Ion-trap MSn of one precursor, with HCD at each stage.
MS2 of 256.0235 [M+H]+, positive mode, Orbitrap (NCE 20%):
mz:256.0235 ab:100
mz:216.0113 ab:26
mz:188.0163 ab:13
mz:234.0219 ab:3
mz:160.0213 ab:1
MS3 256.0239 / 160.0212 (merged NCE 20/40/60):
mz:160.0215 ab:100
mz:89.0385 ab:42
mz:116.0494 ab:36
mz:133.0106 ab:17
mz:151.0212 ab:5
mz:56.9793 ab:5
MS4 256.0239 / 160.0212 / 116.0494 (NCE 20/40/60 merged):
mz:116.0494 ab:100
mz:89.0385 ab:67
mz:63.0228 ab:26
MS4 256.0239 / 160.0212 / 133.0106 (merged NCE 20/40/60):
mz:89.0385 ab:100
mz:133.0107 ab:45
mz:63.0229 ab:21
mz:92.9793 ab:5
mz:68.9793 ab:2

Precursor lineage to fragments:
C11H8F2NO2S+, minus C2H2F2O2 gives C9H6NS+, minus CS gives C8H6N+
C11H8F2NO2S+, minus C2H2F2O2 gives C9H6NS+, minus CHN gives C8H5S+
Q: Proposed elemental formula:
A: C11H7F2NO2S
Q: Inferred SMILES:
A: O=C(O)c1sc(-c2ccccc2)nc1C(F)F
